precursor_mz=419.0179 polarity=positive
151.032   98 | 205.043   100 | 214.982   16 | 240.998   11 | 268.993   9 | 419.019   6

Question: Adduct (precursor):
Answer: [M+H]+
Question: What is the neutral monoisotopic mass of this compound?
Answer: 418.0099
Question: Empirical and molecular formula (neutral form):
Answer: C17H15BrN4O2S
Question: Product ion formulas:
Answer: 268.993 C10H10BrN2O2+; 240.998 C9H10BrN2O+; 214.982 C7H8BrN2O+; 205.043 C10H9N2OS+; 151.032 C7H7N2S+
Question: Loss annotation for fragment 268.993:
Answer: C7H6N2S
Question: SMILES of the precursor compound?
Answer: CC(Sc1nc2ccccc2[nH]1)C(=O)NN=Cc1cc(Br)ccc1O
Question: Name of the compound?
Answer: KH7
Question: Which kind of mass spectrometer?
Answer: Orbitrap ID-X
Question: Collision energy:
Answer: 20% (normalized)
